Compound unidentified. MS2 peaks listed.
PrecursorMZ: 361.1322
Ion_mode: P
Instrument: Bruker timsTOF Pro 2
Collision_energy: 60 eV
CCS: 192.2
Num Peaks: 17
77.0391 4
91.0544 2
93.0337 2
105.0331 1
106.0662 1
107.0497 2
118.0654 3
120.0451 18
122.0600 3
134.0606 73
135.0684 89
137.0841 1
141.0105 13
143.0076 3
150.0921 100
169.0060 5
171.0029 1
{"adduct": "[M+H]+", "formula": "C19H21ClN2O3", "smiles": "COc1ccccc1N1CCN(Cc2ccc(C(=O)O)c(Cl)c2)CC1"}
